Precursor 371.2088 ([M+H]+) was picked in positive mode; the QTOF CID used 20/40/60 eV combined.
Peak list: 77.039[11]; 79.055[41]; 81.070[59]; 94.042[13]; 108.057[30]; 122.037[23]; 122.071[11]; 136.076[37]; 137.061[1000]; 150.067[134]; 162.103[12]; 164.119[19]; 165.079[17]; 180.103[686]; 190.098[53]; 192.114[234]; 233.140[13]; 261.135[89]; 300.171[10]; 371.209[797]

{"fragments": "192.114 C10H14N3O+; 180.103 C10H14NO2+; 137.061 C8H9O2+", "formula": "C20H26N4O3", "smiles": "CCc1oc(C(=O)N2CCOC(c3ccnc(N4CCCC4)n3)C2)cc1C"}
